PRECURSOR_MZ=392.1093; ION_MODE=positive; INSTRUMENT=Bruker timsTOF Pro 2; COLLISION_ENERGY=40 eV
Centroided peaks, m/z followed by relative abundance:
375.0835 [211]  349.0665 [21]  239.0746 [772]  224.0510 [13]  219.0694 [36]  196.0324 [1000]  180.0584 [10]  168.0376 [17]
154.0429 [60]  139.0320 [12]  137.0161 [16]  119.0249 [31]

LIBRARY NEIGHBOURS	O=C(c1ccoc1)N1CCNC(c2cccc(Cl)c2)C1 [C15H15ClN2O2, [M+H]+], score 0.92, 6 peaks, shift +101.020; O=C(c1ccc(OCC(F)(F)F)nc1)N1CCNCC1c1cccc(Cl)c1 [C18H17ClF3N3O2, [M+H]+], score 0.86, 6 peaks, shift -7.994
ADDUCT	[M+H]+
NEUTRAL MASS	391.1011
FORMULA	C18H16ClF2N5O
GROUPS	amide; secondary amine; benzene ring; pyridine; piperazine; aryl chloride
SMILES	O=C(c1ccc2nnc(C(F)F)n2c1)N1CCNC(c2ccccc2Cl)C1
